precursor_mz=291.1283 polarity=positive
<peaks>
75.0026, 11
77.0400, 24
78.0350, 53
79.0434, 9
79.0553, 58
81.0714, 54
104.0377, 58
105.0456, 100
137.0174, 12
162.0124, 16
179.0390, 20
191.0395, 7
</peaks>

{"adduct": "[M+H]+", "candidate_formulas": "C6H20ClFN8S (+2.1 ppm), C14H18N4OS (+3.1 ppm), C11H16F2N4O3 (+6.8 ppm), C16H16F2N2O (-7.1 ppm); 29 CHNOPSFCl formulas within 10 ppm", "formula": "C14H18N4OS", "fragments": "81.0714 C6H9+; 79.0553 C6H7+; 78.0350 C5H4N+", "smiles": "c1(NC2CCCCC2OC)nnc(-c2ccccn2)s1", "instrument": "Bruker timsTOF Pro 2", "collision_energy": "60 eV"}
